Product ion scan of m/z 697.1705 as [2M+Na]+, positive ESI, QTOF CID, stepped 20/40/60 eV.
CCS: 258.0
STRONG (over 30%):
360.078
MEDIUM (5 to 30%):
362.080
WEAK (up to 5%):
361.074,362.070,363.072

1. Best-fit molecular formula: C15H16FN3O3S
2. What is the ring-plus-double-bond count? 9
